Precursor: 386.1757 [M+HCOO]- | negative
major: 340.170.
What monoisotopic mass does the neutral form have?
341.1773
What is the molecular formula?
C16H27N3O3S
What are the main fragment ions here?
340.170 C16H26N3O3S-
What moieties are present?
amide, sulfonamide, piperazine
Annotation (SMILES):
CC12CC3CC(C1)CC(C(=O)N1CCN(S(N)(=O)=O)CC1)(C3)C2
Q: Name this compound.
4-(3-methyladamantane-1-carbonyl)piperazine-1-sulfonamide
Instrument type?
Orbitrap ID-X
Which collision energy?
NCE 15
